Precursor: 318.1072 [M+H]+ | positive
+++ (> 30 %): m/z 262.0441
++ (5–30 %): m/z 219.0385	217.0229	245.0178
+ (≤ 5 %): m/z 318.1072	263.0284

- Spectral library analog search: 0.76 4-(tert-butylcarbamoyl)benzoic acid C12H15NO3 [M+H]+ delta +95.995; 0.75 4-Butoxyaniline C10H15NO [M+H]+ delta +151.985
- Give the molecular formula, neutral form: C16H16FN3OS
- Major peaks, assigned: 262.0441 C12H9FN3OS+; 245.0178 C12H6FN2OS+; 219.0385 C11H8FN2S+; 217.0229 C11H6FN2S+
- Which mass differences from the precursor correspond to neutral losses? C4H8 (butene) to 262.0441
- Substructure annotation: amide, benzene ring, imidazole, thiazole, aryl fluoride
- SMILES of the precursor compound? CC(C)(C)NC(=O)c1csc2nc(-c3ccc(F)cc3)cn12
- Instrument: Orbitrap ID-X
- CE: 45% (normalized)
